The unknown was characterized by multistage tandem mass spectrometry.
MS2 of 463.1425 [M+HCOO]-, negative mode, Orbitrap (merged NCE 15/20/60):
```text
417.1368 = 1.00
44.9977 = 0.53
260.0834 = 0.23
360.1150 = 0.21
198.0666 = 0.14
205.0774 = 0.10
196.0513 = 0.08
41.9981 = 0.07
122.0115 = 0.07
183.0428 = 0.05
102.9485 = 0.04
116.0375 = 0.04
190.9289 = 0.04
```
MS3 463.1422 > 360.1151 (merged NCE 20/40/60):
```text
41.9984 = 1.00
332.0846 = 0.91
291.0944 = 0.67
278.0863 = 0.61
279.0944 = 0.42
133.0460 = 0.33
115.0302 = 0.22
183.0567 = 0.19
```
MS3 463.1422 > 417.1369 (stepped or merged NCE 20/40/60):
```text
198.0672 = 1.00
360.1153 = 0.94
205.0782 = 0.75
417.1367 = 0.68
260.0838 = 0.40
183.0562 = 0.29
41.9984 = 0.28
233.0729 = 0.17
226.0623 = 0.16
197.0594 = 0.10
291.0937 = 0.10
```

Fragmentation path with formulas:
C24H20FN4O5- -(C3H5NO3)-> C21H15FN3O2-
C24H20FN4O5- -(CH2O2)-> C23H18FN4O3-
Elemental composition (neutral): C23H19FN4O3
Predicted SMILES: C#CCNC(=O)c1cccc(-c2noc(C3CC(=O)N(C)C3c3ccc(F)cc3)n2)c1
